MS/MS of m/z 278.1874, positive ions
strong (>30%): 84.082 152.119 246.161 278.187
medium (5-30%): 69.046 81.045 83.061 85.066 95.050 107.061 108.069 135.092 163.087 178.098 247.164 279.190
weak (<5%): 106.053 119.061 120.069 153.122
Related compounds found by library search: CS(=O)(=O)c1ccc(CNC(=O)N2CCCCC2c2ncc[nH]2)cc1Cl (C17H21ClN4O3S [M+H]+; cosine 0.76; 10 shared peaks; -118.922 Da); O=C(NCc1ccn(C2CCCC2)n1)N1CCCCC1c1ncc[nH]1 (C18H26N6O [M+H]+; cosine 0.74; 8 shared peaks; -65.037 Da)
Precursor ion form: [M+H]+
Candidate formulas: C12H24FN3O3 (-0.2 ppm), C15H23N3O2 (+4.0 ppm), C10H24ClN7 (+7.0 ppm), C12H27N3O2S (-8.2 ppm); 9 CHNOPSFCl formulas within 10 ppm
Based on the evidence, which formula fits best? C15H23N3O2
PRECURSOR_FORMULA: C15H24N3O2+
Characteristic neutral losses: CH4O (methanol) to 246.161
Hydrogen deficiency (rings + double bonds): 6
Best-matching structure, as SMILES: c1cnc(C2CCCCN2C(=O)CC2(OC)CCC2)[nH]1
Which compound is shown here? 1-[2-(1H-imidazol-2-yl)piperidin-1-yl]-2-(1-methoxycyclobutyl)ethan-1-one
Instrument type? Bruker timsTOF Pro 2
Which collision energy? stepped 20/40/60 eV
